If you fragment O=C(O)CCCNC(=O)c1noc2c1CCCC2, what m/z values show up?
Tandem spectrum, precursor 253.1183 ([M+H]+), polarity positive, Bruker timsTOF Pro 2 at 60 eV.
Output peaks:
mz,intensity,formula
77.038,100,
79.054,28,
82.030,30,C4H4NO+
86.060,12,C4H8NO+
93.058,34,C6H7N+
94.066,23,C6H8N+
122.060,14,C7H8NO+
150.055,37,C8H8NO2+
Ion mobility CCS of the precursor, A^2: 156.2
